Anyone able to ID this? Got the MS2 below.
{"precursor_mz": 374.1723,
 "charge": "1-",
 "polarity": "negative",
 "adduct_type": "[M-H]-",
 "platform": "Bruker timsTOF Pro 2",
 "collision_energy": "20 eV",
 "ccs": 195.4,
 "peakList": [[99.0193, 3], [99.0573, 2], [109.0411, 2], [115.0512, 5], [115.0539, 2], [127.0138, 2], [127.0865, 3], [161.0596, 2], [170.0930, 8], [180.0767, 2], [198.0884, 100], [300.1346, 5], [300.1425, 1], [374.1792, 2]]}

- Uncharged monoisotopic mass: 375.1794
- Determine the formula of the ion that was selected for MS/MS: C19H24N3O5-
- Determine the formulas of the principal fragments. 198.0884 C8H12N3O3-, 170.0930 C7H12N3O2-, 115.0512 C4H7N2O2-
- State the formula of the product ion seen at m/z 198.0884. C8H12N3O3-
- What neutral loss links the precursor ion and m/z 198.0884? C11H12O2
- Which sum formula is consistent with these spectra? C19H25N3O5
- Calculate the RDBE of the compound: 9
- Notes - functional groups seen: ester; amide; lactam; methoxy; benzene ring; piperazine
- What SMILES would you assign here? CCN1CCN(CC(=O)NC(CC(=O)OC)c2ccc(C)cc2)C(=O)C1=O
